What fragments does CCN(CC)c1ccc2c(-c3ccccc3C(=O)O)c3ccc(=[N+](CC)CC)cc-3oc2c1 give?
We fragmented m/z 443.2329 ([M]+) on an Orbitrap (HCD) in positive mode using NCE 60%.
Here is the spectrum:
abundant [above 30% of base peak]: [399.1705 [C25H23N2O3+]]
less abundant [5-30%]: [385.1660 [C25H23NO3+] / 413.1859 [C26H25N2O3+] / 443.2331 [C28H31N2O3+]]
low abundance [below 5%]: [355.1063 / 371.1448]
